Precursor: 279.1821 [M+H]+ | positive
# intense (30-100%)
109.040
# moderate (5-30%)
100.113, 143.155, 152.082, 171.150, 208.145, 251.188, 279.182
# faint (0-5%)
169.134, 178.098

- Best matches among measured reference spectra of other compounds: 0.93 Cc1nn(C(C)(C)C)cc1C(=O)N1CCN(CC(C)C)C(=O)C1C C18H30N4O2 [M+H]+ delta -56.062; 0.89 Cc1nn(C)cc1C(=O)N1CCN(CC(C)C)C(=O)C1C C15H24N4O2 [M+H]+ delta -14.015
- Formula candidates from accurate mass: C14H22N4O2 (+2.0 ppm), C11H23FN4O3 (-2.1 ppm), C14H30OS2 (+3.7 ppm), C12H27N2O3P (-4.0 ppm), C13H27ClN2O2 (-4.6 ppm); 7 CHNOPSFCl formulas within 10 ppm
- Composition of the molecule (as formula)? C14H22N4O2
- Assign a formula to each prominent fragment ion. 208.145 C11H18N3O+, 152.082 C7H10N3O+, 109.040 C5H5N2O+
- Molecular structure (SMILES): Cc1[nH]ncc1C(=O)N1CCN(CC(C)C)C(=O)C1C
- Which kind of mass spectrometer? Bruker timsTOF Pro 2
- Which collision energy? 20 eV
- Collision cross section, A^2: 168.8
